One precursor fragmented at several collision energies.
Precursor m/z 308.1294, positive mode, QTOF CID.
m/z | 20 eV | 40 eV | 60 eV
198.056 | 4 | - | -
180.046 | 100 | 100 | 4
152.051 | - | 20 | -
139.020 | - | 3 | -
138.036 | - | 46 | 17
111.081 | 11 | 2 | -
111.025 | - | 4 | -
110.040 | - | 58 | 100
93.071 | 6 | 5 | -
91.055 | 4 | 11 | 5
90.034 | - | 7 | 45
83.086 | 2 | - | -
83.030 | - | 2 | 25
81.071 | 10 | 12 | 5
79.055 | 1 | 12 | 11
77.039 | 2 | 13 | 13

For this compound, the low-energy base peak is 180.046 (C9H7FNO2+) and the high-energy base peak is 110.040 (C6H5FN+).
Which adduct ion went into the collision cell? [M+H]+
Interpreted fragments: 180.046 C9H7FNO2+; 152.051 C8H7FNO+; 138.036 C7H5FNO+; 111.081 C7H11O+; 110.040 C6H5FN+; 91.055 C7H7+; 90.034 C6H4N+; 81.071 C6H9+
Top-ranked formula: C16H18FNO4
Any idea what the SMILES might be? O1CCC(C2(OC(=O)c3ccc(F)c(NC(C)=O)c3)CC2)C1
